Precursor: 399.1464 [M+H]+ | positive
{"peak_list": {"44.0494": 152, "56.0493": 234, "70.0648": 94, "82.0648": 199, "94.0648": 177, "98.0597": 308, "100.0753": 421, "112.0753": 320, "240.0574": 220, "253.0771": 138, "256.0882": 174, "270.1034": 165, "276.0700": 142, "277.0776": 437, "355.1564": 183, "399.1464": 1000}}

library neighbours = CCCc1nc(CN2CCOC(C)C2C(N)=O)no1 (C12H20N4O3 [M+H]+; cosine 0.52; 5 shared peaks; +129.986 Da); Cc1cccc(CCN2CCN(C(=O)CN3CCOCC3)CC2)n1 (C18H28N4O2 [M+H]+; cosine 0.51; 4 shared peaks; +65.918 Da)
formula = C20H19FN4O4
neutral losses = CO2 (carbon dioxide) to 355.1564
groups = carboxylic acid; secondary amine; aniline nitrogen; nitrile; benzene ring; pyridine; morpholine
name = Finafloxacin
smiles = N#Cc1c(N2CC3NCCOC3C2)c(F)cc2c(=O)c(C(=O)O)cn(C3CC3)c12
instrument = Orbitrap ID-X
collision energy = stepped or merged NCE 20/45/60
